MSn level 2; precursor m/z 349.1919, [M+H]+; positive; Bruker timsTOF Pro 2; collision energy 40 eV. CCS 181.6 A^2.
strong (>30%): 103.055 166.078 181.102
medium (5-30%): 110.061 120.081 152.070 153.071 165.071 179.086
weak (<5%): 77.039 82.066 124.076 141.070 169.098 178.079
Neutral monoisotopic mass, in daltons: 348.1838
Calculated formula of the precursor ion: C22H25N2O2+
Which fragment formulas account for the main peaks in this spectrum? 181.102 C14H13+, 166.078 C13H10+, 165.071 C13H9+, 110.061 C6H8NO+, 103.055 C8H7+
What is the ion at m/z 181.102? C14H13+
Q: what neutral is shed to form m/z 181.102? C8H12N2O2
Which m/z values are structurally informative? 77.039 = phenyl
Write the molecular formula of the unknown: C22H24N2O2
Note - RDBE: 12
Structural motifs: amide; benzene ring
What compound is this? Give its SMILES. Cc1noc(C)c1CCC(=O)NCC(c1ccccc1)c1ccccc1
